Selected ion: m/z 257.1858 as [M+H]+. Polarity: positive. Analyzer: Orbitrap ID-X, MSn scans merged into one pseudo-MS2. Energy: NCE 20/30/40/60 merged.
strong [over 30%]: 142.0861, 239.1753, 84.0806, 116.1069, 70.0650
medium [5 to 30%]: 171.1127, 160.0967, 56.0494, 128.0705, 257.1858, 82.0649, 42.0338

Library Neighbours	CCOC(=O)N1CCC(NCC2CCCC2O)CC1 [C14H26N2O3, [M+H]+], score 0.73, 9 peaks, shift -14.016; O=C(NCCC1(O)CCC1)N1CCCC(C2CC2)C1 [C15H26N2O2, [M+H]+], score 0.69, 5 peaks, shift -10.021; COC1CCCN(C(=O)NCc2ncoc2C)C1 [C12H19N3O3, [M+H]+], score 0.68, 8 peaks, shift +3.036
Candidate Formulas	C13H24N2O3 (-0.7 ppm)
Formula	C13H24N2O3
Precursor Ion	C13H25N2O3+
Neutral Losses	H2O (water) to 239.1753
Rdbe	3
Groups	alcohol, methoxy, urea, piperidine
Smiles	COC1CCCN(C(=O)NCCC2(O)CCC2)C1
